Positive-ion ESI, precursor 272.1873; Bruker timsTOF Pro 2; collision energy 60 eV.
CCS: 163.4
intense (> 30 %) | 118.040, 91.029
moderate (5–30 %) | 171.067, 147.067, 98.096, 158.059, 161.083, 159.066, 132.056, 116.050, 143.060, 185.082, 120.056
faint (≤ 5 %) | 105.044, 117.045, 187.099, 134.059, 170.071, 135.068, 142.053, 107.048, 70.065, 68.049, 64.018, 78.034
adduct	[M+H]+
precursor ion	C15H22N5+
fragments	171.067 C9H7N4+; 118.040 C6H4N3+; 91.029 C5H3N2+
formula	C15H21N5
smiles	N#Cc1ccc(N2CCC(N3CCCCC3)C2)nc1N
